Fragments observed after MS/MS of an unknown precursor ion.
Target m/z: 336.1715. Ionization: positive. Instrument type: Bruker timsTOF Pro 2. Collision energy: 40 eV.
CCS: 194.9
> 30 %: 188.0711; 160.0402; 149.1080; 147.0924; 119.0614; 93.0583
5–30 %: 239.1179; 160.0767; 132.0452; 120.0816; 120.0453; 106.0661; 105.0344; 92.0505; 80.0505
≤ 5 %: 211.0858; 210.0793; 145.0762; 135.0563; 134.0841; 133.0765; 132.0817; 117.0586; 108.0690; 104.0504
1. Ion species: [M+H]+
2. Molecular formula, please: C20H21N3O2
3. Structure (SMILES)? CCOc1ccc2cc(C(=O)N(Cc3ccncc3)C3CC3)[nH]c2c1
